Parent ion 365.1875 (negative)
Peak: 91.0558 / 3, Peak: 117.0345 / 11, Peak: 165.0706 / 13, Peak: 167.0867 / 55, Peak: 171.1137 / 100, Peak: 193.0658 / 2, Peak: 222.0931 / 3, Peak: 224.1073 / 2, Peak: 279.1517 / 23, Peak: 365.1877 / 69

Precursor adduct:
[M-H]-
What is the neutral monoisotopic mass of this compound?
366.1943
Which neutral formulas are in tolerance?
C22H26N2O3 (+1.2 ppm), C14H30N4O5S (+3.0 ppm), C27H26O (-9.8 ppm); 52 CHNOPSFCl formulas within 10 ppm
Determine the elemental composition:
C22H26N2O3
Which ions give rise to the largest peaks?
279.1517 C18H19N2O-; 171.1137 C8H15N2O2-; 167.0867 C13H11-; 165.0706 C13H9-; 117.0345 C8H5O-
Suggested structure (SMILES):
CC(CC(=O)O)N1CCN(C(=O)C(c2ccccc2)c2ccccc2)CC1
Instrument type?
Bruker timsTOF Pro 2
Which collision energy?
20/40/60 eV combined
CCS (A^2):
195.2
